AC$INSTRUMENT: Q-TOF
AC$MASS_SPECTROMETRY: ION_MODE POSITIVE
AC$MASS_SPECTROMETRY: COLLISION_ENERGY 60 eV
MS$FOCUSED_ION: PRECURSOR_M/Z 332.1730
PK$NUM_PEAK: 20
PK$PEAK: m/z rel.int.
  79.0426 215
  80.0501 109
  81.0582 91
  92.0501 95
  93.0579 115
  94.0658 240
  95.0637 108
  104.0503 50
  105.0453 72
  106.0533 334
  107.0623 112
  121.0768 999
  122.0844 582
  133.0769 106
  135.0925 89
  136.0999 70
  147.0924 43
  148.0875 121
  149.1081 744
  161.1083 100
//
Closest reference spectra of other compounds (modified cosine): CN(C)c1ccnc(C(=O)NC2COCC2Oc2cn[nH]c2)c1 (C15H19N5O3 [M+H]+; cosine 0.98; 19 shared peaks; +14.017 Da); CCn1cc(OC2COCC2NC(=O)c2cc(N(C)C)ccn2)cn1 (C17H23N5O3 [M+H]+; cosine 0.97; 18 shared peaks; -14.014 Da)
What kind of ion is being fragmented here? [M+H]+
So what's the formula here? C16H21N5O3
Which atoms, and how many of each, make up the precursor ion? C16H22N5O3+
Peak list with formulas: 149.1081 C9H13N2+, 122.0844 C7H10N2+, 121.0768 C7H9N2+
Lost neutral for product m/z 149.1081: C7H9N3O3
Structural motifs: amide; pyridine; pyrazole
Please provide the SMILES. CN(C)c1ccnc(C(=O)NC2COCC2Oc2cnn(C)c2)c1
